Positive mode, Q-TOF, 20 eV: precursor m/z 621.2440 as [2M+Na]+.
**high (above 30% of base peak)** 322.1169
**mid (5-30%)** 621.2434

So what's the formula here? C16H17N3O3
Formula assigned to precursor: C32H34N6NaO6+
Main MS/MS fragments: 322.1169 C16H17N3NaO3+
